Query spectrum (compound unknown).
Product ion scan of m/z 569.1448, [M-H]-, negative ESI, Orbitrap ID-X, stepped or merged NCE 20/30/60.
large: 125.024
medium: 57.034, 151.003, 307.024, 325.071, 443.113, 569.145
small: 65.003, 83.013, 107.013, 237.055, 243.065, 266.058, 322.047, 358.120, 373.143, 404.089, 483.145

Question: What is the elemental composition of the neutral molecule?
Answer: C32H26O10
Question: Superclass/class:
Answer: Biflavonoids and polyflavonoids
Question: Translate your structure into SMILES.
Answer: COc1ccc(C2Oc3cc(O)cc(O)c3C(=O)C2C2C(=O)c3c(O)cc(O)cc3OC2c2ccc(OC)cc2)cc1
Question: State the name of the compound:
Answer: (-)-CHAMAEJASMENIN B
Question: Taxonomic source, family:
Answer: Thymelaeaceae
